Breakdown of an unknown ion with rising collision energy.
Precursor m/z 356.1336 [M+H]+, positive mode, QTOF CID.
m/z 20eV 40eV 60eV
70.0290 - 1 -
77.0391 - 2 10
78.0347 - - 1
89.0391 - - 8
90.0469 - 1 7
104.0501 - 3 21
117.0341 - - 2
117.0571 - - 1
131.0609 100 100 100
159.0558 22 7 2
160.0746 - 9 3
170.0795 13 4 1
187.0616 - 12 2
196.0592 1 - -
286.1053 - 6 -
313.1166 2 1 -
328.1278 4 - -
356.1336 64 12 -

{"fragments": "187.0616 C9H7N4O+; 170.0795 C6H11F3NO+", "formula": "C15H16F3N5O2", "smiles": "CC1C(C(F)(F)F)OCCN1C(=O)Cc1ccc(-n2cnnn2)cc1"}
